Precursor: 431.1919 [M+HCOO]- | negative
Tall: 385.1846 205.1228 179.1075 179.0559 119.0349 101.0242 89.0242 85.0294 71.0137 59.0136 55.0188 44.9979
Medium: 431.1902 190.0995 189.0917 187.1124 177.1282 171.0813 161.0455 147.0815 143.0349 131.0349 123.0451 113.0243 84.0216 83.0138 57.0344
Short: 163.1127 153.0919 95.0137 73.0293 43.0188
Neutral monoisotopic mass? 386.1941
Based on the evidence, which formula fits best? C19H30O8
Formula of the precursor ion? C20H31O10-
Peak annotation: 385.1846 C19H29O8-; 205.1228 C13H17O2-; 89.0242 C3H5O3-; 85.0294 C4H5O2-; 44.9979 CHO2-
What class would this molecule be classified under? Fatty acyl glycosides
Structural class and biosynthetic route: Terpenoids; Apocarotenoids
Q: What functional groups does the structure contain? ketone; alcohol; glycoside
What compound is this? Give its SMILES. OC1C(O)C(CO)OC(OC(C=CC2C(C)=CC(=O)CC2(C)C)CO)C1O
Producer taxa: Opuntia ficus-indica
Which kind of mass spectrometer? Orbitrap ID-X, MSn scans merged into one pseudo-MS2
Which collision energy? merged NCE 20/30/40/60
